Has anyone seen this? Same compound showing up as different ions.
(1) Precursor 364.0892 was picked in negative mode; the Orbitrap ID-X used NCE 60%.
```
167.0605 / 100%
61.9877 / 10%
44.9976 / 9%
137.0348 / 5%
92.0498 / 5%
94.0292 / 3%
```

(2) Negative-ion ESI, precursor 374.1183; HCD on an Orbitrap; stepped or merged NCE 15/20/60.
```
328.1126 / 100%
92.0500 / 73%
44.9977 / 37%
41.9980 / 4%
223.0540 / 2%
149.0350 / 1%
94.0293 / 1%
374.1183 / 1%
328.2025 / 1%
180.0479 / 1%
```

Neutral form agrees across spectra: 329.1198 from 364.0892 as [M+Cl]-; 329.1201 from 374.1183 as [M+HCOO]-.
1. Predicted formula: C17H19N3O2S
2. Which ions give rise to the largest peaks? from the [M+HCOO]- precursor, 328.1126 C17H18N3O2S-, 92.0500 C6H6N-, 41.9980 CNO-
3. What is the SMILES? O=C(NCCc1ccncc1)c1ccc(OC2CCSC2)nc1
